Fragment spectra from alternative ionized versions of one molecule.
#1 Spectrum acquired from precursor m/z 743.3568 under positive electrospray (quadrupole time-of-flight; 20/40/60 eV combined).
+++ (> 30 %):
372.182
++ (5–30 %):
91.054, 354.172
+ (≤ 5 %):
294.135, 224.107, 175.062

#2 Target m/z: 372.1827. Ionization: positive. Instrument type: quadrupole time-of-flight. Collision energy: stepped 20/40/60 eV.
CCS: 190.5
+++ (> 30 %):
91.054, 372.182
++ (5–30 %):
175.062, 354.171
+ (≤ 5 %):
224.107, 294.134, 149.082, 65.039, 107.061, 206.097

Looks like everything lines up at 371.1748 from 743.3568 as [2M+H]+; 371.1754 from 372.1827 as [M+H]+ neutral.
FORMULA	C22H21N5O
FRAGMENTS	from the [M+H]+ precursor, 354.171 C22H20N5+; 224.107 C15H14NO+; 175.062 C8H7N4O+; 91.054 C7H7+
SMILES	Cc1cccc(N(Cc2ccccc2)C(=O)c2nc3nc(C)cc(C)n3n2)c1
